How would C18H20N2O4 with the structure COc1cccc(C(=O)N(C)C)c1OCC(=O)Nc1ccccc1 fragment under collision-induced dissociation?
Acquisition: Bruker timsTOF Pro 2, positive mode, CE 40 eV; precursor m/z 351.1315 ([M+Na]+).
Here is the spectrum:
{"mz_array": [351.138, 306.075, 217.070, 216.063, 202.048, 200.070, 198.053, 188.069, 187.057, 184.041, 174.055, 173.022, 171.006, 159.043, 146.035, 144.019], "intensity_array": [2, 4, 86, 100, 75, 15, 49, 3, 4, 3, 4, 35, 28, 3, 2, 61]}
